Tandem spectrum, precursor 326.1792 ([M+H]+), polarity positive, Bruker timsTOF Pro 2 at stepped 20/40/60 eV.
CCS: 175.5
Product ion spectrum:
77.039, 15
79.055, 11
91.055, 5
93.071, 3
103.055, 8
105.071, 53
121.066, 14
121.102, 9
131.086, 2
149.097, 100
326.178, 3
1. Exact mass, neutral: 325.1712
2. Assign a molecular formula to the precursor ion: C17H28NO3S+
3. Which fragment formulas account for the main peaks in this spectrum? 149.097 C10H13O+; 121.066 C8H9O+; 105.071 C8H9+; 79.055 C6H7+; 77.039 C6H5+
4. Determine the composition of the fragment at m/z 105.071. C8H9+
5. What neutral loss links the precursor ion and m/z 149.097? C7H15NO2S
6. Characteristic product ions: 91.055 = benzyl/tropylium, 77.039 = phenyl
7. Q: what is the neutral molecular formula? C17H27NO3S
8. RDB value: 5
9. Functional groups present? sulfone, secondary amine, benzene ring
10. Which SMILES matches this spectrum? CCOc1cc(C)ccc1CNC1CCCCC1S(C)(=O)=O
